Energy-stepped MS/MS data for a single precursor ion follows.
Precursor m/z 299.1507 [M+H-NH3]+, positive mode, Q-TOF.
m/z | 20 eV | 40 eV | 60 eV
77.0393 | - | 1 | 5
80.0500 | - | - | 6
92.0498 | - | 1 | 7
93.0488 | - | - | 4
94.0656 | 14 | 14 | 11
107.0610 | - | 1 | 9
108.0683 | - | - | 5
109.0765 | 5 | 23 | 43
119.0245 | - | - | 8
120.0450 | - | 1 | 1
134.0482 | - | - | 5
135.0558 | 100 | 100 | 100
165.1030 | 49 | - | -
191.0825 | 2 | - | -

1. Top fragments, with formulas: 165.1030 C9H13N2O+, 135.0558 C7H7N2O+, 109.0765 C6H9N2+, 94.0656 C6H8N+
2. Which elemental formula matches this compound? C16H21N5O2
3. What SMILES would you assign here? COc1ccc(CN2CC(C(N)=O)C(c3cnn(C)c3)C2)cn1
